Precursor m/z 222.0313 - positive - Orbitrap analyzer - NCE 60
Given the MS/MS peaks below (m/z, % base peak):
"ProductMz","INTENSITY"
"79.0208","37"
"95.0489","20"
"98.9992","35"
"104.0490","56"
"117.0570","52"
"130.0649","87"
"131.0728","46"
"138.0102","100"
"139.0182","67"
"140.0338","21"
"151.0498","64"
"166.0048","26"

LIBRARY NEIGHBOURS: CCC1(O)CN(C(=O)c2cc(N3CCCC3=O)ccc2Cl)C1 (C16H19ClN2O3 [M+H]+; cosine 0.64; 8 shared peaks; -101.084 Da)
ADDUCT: [M+H-H2O]+
NEUTRAL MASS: 239.0349
FORMULA: C11H10ClNO3
FRAGMENTS: 139.0182 C10H3O+, 138.0102 C7H5ClN+, 130.0649 C9H8N+, 117.0570 C8H7N+, 104.0490 C7H6N+
SMILES: O=C(O)c1cc(N2CCCC2=O)ccc1Cl
NAME: 2-CHLORO-5-(2-OXOPYRROLIDIN-1-YL)BENZOIC ACID
